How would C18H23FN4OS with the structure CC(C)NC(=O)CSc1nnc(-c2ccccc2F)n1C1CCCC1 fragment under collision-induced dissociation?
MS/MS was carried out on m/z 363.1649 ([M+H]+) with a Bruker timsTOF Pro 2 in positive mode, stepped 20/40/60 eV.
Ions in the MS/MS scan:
{"mzs": [122.041, 149.052, 195.027, 208.035, 236.030, 295.103, 304.092, 363.165],
 "intensities": [0.46, 0.41, 0.22, 0.46, 1.00, 0.53, 0.48, 0.51]}
